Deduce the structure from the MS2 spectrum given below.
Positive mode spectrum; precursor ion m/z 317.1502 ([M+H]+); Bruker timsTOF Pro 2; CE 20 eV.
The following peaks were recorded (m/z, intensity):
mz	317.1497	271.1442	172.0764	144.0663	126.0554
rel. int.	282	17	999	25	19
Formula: C17H20N2O4
Structural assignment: C1CCC(O)(C(=O)O)CN1C(=O)c1cn(CC)c2ccccc12
Which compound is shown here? 1-(1-ethyl-1H-indole-3-carbonyl)-3-hydroxypiperidine-3-carboxylic acid
